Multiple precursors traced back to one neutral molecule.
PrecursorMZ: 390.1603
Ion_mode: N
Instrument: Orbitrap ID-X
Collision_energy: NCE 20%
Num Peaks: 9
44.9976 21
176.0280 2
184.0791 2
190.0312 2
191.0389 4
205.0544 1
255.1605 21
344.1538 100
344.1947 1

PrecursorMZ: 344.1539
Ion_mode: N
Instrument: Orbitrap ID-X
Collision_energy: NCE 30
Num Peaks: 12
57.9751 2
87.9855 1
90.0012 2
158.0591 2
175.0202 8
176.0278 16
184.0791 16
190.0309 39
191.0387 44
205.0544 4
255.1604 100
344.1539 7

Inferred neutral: 345.1621 from 390.1603 as [M+HCOO]-; 345.1612 from 344.1539 as [M-H]-
{"formula": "C17H23N5OS", "fragments": "from the [M-H]- precursor, 205.0544 C9H9N4S-; 191.0387 C8H7N4S-", "smiles": "CC1CCCCC1NC(=O)CSc1nnc(-c2ccccc2)n1N"}
